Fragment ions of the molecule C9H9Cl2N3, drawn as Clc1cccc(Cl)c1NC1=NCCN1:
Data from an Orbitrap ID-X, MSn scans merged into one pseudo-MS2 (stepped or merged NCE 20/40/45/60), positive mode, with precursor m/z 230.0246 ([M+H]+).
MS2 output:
44.0494 37
72.9838 4
108.9838 7
125.0025 4
132.9605 7
159.9714 11
171.9714 11
172.9667 4
185.9870 6
186.9823 10
212.9979 12
230.0245 100
